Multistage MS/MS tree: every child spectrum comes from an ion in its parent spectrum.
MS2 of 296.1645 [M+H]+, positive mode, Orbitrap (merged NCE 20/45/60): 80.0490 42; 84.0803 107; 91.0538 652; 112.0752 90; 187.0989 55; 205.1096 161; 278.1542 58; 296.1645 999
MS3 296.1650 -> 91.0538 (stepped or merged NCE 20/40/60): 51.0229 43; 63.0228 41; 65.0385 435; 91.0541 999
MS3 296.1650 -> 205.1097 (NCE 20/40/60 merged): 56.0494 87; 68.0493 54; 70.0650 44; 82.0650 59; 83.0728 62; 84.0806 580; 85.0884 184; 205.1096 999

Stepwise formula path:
C19H22NO2+ -(C12H15NO2)-> C7H7+
C19H22NO2+ -(C7H7)-> C12H15NO2+
Q: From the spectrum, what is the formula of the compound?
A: C19H21NO2
Q: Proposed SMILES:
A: O=C(c1ccc(OCc2ccccc2)cc1)C1CCNCC1
